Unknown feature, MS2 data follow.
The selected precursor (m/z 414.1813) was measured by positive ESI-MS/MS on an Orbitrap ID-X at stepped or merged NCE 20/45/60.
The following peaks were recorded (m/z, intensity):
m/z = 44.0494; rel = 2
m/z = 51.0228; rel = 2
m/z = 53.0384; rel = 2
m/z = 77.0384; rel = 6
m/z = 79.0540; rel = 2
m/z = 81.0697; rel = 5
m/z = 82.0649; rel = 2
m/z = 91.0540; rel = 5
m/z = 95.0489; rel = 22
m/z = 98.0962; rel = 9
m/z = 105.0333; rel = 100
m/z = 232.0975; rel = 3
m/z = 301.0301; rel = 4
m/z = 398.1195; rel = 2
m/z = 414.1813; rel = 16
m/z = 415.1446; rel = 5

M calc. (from [M+H]+): 414.1813 - 1.0073 = 413.1740 Da
Searched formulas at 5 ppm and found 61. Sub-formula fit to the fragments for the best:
C25H23N3O3 +0.2 ppm, 94%
C15H21F2N9O3 +1.2 ppm, 94%
C18H23N9OS -1.5 ppm, 94%
Tied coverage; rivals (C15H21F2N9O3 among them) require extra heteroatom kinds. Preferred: C25H23N3O3, +0.2 ppm, RDBE 16.
Peak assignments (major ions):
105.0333 C7H5O+, loss of C18H19N3O2; benzoyl
91.0540 C7H7+, loss of C18H17N3O3; benzyl/tropylium
77.0384 C6H5+, loss of C19H19N3O3; phenyl
Give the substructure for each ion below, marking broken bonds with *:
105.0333 *C(=O)c1ccccc1
91.0540 *Cc1ccccc1
Can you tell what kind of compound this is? Benzimidazoles
Candidate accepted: COC(=O)c1ccc2c(c1)nc(NC(=O)c1ccccc1)n2CCCc1ccccc1, C25H23N3O3.
